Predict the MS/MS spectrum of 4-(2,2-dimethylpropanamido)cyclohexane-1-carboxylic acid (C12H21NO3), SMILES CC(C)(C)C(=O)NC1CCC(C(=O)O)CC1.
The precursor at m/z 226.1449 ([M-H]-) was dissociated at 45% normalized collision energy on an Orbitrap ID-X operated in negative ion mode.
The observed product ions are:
100.0766/100;
182.1546/76;
226.1444/61;
41.9983/19;
125.0607/9;
180.1390/3;
126.0922/3
